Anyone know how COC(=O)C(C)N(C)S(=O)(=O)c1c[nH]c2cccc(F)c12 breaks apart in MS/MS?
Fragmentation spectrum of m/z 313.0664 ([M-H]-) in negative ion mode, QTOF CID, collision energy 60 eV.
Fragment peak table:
strong (>30%): 133.033 113.026 134.041
medium (5-30%): 112.019 149.028 87.010
Ion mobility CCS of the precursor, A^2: 171.6
